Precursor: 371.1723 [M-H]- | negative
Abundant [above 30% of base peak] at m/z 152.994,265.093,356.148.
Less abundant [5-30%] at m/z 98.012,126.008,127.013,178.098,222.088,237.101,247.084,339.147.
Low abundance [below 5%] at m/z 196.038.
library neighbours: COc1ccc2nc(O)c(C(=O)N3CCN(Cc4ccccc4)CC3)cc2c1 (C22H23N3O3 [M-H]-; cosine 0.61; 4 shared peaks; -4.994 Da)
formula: C19H24N4O4
fragments: 356.148 C18H20N4O4-; 265.093 C11H13N4O4-; 152.994 C5HN2O4-
smiles: c1cccc(CN2CCC(C)N(C(=O)c3[nH]c(=O)[nH]c(=O)c3OC)CC2)c1
name: 6-(4-benzyl-7-methyl-1,4-diazepane-1-carbonyl)-5-methoxy-1,2,3,4-tetrahydropyrimidine-2,4-dione
instrument: Bruker timsTOF Pro 2
collision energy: 40 eV
ccs: 195.9
